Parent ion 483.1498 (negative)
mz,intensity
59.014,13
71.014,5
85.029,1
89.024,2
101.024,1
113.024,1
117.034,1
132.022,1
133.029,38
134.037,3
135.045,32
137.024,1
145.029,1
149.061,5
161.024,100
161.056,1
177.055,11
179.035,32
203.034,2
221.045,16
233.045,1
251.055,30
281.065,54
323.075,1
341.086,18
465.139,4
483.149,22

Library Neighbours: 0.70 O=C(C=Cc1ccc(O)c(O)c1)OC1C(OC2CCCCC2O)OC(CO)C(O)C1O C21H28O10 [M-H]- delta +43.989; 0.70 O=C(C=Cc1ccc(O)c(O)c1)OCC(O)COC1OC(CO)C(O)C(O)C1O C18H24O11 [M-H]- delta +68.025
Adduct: [M-H]-
Neutral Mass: 484.1581
Formula: C22H28O12
Fragments: 281.065 C13H13O7-; 161.024 C9H5O3-; 133.029 C8H5O2-
Diagnostic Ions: 179.035 = caffeate, 59.014 = acetate or sugar cross-ring ion
Rdbe: 9
Smiles: C(C)(COC1OC(COC(=O)C=Cc2ccc(O)c(O)c2)C(O)C(O)C1O)C1(O)COC(=O)C1
Instrument: Orbitrap ID-X
Collision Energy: merged NCE 20/30/60
